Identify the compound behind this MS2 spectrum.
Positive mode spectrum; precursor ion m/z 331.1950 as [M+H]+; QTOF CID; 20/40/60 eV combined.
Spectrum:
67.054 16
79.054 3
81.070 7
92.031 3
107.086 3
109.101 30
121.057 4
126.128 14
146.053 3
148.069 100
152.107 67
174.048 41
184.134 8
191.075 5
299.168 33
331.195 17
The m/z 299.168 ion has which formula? C14H21F2N4O+
What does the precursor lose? CH4O (methanol) to 299.168
Formula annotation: C15H24F2N4O2
Identify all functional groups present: methoxy; urea; pyrazole
Which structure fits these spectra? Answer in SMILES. COCCC1(CNC(=O)Nc2cnn(CC(F)F)c2)CCCC1
Which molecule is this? 1-[1-(2,2-difluoroethyl)-1H-pyrazol-4-yl]-3-{[1-(2-methoxyethyl)cyclopentyl]methyl}urea
